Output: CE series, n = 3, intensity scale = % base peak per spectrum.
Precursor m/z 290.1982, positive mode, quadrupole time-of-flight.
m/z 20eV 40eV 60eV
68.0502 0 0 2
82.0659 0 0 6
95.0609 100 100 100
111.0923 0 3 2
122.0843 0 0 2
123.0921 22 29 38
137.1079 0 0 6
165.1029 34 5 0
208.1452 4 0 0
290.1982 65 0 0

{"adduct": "[M+H]+", "fragments": "165.1029 C9H13N2O+; 123.0921 C7H11N2+; 95.0609 C5H7N2+", "formula": "C15H23N5O", "smiles": "Cc1nn(C)c(C)c1CCC(=O)N(C)Cc1cnn(C)c1"}
